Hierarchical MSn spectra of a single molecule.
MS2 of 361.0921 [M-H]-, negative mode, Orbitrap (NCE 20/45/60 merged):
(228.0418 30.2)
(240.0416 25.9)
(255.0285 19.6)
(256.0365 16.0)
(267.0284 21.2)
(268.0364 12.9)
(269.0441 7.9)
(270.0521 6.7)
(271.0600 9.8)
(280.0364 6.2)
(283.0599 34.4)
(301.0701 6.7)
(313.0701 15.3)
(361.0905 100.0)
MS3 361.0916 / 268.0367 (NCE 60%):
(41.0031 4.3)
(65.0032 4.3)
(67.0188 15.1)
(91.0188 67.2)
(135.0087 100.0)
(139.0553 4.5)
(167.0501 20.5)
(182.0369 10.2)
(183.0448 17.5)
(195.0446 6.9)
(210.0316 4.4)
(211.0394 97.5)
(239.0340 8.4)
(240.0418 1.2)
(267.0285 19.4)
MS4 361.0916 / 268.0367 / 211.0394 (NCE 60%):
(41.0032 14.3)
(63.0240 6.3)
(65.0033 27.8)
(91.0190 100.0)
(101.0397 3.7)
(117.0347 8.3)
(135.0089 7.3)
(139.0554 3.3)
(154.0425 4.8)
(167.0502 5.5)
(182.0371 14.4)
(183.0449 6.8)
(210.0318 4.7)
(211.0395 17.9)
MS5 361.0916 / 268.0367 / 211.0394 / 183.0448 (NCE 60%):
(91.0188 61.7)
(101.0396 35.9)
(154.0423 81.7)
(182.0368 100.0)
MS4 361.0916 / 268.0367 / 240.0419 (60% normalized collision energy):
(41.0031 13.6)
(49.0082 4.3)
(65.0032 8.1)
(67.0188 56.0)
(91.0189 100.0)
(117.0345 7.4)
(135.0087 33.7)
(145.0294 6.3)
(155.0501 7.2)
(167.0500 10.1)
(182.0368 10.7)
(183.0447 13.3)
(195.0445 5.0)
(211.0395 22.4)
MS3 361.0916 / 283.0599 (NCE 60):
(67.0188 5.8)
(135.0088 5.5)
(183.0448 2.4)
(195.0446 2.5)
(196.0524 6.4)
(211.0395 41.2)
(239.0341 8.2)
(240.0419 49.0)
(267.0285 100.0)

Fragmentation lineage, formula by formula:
C18H17O8-, minus C3H9O3 gives C15H8O5-, minus C2HO2 gives C13H7O3-, minus CO gives C12H7O2-
C18H17O8-, minus C3H9O3 gives C15H8O5-, minus CO gives C14H8O4-
C18H17O8-, minus C2H6O3 gives C16H11O5-
1. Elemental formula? C18H18O8
2. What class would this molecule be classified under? Benzopyrans / 1-benzopyrans
3. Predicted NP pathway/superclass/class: Polyketides / Xanthones
4. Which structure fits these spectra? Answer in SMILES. COc1cc(O)c(C(CO)C(O)CO)c2oc3cccc(O)c3c(=O)c12
5. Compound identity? Secosterigmatocystin
